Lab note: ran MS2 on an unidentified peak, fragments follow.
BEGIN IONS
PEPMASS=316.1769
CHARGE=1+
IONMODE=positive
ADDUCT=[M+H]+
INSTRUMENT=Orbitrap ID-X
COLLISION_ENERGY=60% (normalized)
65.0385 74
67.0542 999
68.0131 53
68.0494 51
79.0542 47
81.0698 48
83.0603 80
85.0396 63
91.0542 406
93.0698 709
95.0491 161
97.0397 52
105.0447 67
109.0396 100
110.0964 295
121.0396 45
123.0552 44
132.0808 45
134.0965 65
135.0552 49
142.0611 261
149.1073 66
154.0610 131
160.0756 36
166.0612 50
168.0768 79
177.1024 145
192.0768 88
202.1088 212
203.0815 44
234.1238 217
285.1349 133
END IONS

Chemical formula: C16H21N5O2
What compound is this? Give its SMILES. Cc1cnn(C2CC3CCC(C2)N3c2cc(=O)n(C)c(=O)[nH]2)c1
